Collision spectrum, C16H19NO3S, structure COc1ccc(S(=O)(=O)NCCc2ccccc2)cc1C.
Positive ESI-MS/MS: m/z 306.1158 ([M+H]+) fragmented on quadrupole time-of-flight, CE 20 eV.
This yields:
mz,intensity,formula
91.054,5,C7H7+
105.070,71,C8H9+
120.081,6,C8H10N+
121.065,23,C8H9O+
137.060,13,
185.028,100,C8H9O3S+
187.024,6,
289.090,3,C16H17O3S+
